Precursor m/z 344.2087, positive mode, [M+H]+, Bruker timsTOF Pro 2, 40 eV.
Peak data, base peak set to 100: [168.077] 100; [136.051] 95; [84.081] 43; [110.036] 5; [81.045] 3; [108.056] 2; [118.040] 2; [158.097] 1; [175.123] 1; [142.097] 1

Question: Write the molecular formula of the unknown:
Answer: C18H25N5O2
Question: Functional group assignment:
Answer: methoxy, aniline nitrogen, urea, benzene ring, piperidine, pyrazole
Question: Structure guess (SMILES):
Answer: COCCn1ccc(NC(=O)N2CCCC(Nc3ccccc3)C2)n1
